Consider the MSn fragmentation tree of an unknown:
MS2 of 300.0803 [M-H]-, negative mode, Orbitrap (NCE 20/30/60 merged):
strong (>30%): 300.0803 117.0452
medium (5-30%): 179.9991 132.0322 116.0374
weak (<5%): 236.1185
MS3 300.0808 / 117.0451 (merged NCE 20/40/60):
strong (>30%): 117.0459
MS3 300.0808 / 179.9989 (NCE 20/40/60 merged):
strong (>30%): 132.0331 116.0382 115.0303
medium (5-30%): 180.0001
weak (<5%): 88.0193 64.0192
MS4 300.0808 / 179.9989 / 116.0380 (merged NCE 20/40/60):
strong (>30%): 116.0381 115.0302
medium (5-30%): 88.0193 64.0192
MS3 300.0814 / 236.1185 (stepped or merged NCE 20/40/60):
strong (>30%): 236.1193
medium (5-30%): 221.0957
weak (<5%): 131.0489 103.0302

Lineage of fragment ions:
C15H14N3O2S-, minus C8H9NO2S gives C7H5N2-
C15H14N3O2S-, minus C8H10N gives C7H4N2O2S-, minus O2S gives C7H4N2-
Empirical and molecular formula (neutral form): C15H15N3O2S
Deduced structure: c1c(CC)cccc1NS(=O)(=O)c1c[nH]c2ncccc12
